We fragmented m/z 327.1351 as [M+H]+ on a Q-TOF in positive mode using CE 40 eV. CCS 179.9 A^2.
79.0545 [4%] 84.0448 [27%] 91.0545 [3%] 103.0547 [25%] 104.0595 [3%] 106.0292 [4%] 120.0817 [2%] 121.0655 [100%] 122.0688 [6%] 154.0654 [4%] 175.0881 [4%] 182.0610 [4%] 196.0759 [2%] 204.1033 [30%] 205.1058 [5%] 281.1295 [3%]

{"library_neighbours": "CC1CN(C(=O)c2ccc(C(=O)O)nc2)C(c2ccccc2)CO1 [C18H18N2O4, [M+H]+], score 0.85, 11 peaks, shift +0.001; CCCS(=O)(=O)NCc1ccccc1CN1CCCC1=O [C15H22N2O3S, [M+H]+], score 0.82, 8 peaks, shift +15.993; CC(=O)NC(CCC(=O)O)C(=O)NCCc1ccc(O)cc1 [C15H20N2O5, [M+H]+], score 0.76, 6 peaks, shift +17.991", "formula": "C18H18N2O4", "diagnostic_ions": "91.0545 = benzyl/tropylium", "groups": "carboxylic acid; amide; benzene ring; pyridine; morpholine", "smiles": "CC1CN(C(=O)c2ccc(C(=O)O)nc2)CC(c2ccccc2)O1"}
